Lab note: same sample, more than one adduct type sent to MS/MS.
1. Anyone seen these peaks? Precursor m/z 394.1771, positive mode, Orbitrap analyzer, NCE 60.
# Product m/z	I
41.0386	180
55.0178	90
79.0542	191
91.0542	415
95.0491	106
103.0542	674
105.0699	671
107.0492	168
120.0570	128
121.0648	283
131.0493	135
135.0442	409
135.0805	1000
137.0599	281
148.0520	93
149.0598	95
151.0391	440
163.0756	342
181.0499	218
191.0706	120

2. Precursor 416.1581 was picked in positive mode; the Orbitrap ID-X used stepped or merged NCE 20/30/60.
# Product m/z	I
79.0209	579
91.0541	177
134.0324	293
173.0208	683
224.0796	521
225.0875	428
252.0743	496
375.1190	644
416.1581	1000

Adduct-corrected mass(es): 393.1698 from 394.1771 as [M+H]+, 393.1689 from 416.1581 as [M+Na]+.
Formula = C22H23N3O4
Fragments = from the [M+H]+ precursor, 151.0391 C8H7O3+; 135.0805 C9H11O+; 105.0699 C8H9+; 103.0542 C8H7+; 91.0542 C7H7+
Smiles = C=CCOc1cc(OC)ccc1C(=O)NC(C)c1nc(Cc2ccccc2)no1
